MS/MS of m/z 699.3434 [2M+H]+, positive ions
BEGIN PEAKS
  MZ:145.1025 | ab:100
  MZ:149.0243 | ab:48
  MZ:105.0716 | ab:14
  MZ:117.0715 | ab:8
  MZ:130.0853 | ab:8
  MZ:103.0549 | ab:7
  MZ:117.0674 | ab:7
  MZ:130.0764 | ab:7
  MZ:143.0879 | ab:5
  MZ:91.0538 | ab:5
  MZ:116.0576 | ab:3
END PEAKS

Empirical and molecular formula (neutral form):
C22H23NO3
Structure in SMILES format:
Cc1ccccc1C1CC(N(C(=O)c2ccc(C(=O)O)cc2)C2CC2)C1
MS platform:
Bruker timsTOF Pro 2
Collision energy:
60 eV
Collision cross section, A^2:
278.8
